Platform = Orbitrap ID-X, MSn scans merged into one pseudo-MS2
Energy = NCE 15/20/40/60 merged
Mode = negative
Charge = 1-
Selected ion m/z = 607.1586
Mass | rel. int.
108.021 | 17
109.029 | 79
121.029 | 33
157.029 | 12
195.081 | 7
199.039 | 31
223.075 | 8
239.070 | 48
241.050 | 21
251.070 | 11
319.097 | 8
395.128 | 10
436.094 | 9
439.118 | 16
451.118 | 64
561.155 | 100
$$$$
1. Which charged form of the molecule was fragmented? [M+HCOO]-
2. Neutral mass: 562.1628
3. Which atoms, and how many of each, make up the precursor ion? C35H27O10-
4. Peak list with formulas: 561.155 C34H25O8-, 451.118 C28H19O6-, 241.050 C14H9O4-, 239.070 C15H11O3-, 199.039 C12H7O3-, 121.029 C7H5O2-, 109.029 C6H5O2-, 108.021 C6H4O2-
5. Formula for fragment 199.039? C12H7O3-
6. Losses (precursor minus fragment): CH2O2 (formic acid from the adduct) to 561.155
7. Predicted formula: C34H26O8
8. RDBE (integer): 22
9. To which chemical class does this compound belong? 2-arylbenzofuran flavonoids
10. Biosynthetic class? Shikimates and Phenylpropanoids > Isoflavonoids > 2-arylbenzofurans
11. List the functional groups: phenol; benzene ring; furan
12. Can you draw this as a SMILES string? CC1=CC2c3c(O)cc(-c4cc5ccc(O)cc5o4)cc3OC3(c4ccc(O)cc4O)Oc4cc(O)ccc4C(C1)C23
13. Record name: Albanol A
14. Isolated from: Morus alba, Morus lhou and 6 more
